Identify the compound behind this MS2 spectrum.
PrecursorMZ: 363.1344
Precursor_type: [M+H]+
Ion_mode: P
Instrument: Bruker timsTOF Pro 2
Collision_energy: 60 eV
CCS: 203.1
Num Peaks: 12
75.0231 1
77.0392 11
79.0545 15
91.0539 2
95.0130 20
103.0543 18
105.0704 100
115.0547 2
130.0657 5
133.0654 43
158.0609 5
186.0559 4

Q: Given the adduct [M+H]+, what is the neutral mass? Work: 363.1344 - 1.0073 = 362.1271 Da.
Candidate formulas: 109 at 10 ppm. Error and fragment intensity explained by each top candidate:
C14H18N8O2S -0.6 ppm, 99%
C21H18N2O4 +1.3 ppm, 99%
C18H19FN2O5 -1.9 ppm, 99%
Equal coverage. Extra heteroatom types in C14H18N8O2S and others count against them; C21H18N2O4 stands (+1.3 ppm, RDBE 14).
Fragment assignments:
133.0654 C9H9O+, loss of C12H10N2O3
130.0657 C9H8N+, loss of C12H11NO4
105.0704 C8H9+, loss of C13H10N2O4
103.0543 C8H7+, loss of C13H12N2O4
95.0130 C5H3O2+, loss of C16H16N2O2
79.0545 C6H7+, loss of C15H12N2O4
77.0392 C6H5+, loss of C15H14N2O4; phenyl
Substructures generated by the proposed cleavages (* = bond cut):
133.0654 *C1CCOc2ccccc21
95.0130 *C(=O)c1ccco1
Our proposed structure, c1(NC(=O)c2ccco2)cccc(C(=O)NC2CCOc3ccccc32)c1, matches the formula C21H18N2O4.
